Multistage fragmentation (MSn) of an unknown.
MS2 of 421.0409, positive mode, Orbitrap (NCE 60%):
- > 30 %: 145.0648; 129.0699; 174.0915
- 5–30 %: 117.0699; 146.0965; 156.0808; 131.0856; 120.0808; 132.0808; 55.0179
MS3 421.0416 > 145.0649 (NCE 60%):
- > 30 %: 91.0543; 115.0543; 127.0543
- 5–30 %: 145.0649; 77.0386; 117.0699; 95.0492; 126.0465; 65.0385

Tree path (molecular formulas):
C18H18IN2O2+ -(C8H9IN2O)-> C10H9O+
How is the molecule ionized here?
[M+H]+
Q: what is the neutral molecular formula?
C18H17IN2O2
Enter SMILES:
O=C(CN1CC(c2ccccc2)CC1=O)Nc1ccccc1I
